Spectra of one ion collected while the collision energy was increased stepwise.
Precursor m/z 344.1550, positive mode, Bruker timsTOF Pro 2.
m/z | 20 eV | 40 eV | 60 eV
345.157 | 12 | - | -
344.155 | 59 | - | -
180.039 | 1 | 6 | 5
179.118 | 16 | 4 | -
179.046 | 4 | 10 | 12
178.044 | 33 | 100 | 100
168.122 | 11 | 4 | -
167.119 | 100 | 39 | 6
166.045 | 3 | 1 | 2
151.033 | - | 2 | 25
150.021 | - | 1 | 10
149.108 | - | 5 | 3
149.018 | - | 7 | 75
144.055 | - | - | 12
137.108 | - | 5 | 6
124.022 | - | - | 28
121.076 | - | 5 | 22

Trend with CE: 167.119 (C9H15N2O+) dominant early, 178.044 (C8H8N3S+) dominant late.
Question: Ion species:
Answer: [M+H]+
Question: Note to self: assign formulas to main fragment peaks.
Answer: 179.118 C10H15N2O+; 178.044 C8H8N3S+; 167.119 C9H15N2O+; 151.033 C7H7N2S+; 149.018 C7H5N2S+; 144.055 C8H6N3+; 121.076 C7H9N2+
Question: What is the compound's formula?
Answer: C17H21N5OS
Question: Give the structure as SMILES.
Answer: CCn1nccc1C1OCCC1CNc1ncnc2sc(C)cc12
